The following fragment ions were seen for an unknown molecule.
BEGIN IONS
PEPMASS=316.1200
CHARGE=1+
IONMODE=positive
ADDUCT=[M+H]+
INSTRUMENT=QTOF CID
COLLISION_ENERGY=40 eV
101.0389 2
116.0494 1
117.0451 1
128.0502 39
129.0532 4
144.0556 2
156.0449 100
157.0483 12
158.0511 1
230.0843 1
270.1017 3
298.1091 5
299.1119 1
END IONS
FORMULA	C18H13N5O
RDBE	15
SMILES	O=C(Nc1cccc(-c2nnc[nH]2)c1)c1cccc2cccnc12
